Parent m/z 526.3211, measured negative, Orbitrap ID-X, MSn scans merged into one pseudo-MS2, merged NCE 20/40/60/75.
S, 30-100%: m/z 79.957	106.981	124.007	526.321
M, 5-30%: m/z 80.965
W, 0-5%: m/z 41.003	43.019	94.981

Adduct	[M-H]-
Formula	C28H49NO6S
Diagnostic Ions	124.007 = taurine, 79.957 = SO3 radical anion
Name	Tauro-Obeticholic acid
Smiles	CCC1C(O)C2C3CCC(C(C)CCC(=O)NCCS(=O)(=O)O)C3(C)CCC2C2(C)CCC(O)CC12
